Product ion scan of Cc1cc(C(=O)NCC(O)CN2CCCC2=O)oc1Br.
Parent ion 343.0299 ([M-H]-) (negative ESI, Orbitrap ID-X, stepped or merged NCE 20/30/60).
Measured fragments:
High:
41.9981 [CNO-]; 78.9183 [Br-]; 98.0243 [C4H4NO2-]; 183.0769 [C8H11N2O3-]; 343.0295 [C13H16BrN2O4-]
Mid:
70.0293 [C3H4NO-]; 84.0451 [C4H6NO-]
